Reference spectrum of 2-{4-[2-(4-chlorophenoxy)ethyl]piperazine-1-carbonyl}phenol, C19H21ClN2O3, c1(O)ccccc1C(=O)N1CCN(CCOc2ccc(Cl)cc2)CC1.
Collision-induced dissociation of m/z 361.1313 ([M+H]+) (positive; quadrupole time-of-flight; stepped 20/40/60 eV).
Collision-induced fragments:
65.0387,4; 84.0809,4; 85.0762,11; 86.0836,6; 93.0336,13; 113.1077,8; 121.0289,100; 155.0263,2; 198.0686,4; 241.1111,95; 361.1320,37
